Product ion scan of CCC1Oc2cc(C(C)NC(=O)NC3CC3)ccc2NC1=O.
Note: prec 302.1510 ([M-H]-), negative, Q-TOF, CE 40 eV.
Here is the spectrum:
99.0574 | 4; 133.0540 | 51; 134.0618 | 100; 144.0460 | 47; 150.0803 | 37; 151.0884 | 75; 160.0401 | 3; 161.0720 | 5; 174.0936 | 64; 176.0714 | 6; 184.0746 | 2; 191.1191 | 50; 202.0876 | 60; 219.1150 | 42
CCS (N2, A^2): 177.8
